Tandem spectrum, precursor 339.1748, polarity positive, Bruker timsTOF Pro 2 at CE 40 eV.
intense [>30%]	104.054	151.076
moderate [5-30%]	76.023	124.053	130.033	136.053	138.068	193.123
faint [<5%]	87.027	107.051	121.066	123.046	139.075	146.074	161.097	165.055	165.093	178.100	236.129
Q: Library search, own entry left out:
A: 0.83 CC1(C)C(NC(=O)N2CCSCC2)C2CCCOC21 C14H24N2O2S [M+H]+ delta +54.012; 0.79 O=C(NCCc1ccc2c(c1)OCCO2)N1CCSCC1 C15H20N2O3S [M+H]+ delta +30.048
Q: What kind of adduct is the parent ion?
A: [M+H]+
Q: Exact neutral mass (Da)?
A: 338.1664
Q: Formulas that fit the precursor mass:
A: C12H21F3N6O2 (-0.8 ppm), C17H26N2O3S (+3.3 ppm), C19H27ClO3 (+7.8 ppm), C14H22N6O4 (-8.1 ppm); 42 CHNOPSFCl formulas within 10 ppm
Q: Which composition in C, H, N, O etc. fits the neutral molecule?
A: C17H26N2O3S
Q: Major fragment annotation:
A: 193.123 C12H17O2+, 139.075 C8H11O2+, 138.068 C8H10O2+, 136.053 C8H8O2+, 130.033 C5H8NOS+, 124.053 C7H8O2+, 104.054 C4H10NS+, 76.023 C2H6NS+
Q: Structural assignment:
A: COc1ccc(C(C)(C)CNC(=O)N2CCSCC2)cc1OC
Q: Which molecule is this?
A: N-[2-(3,4-dimethoxyphenyl)-2-methylpropyl]thiomorpholine-4-carboxamide
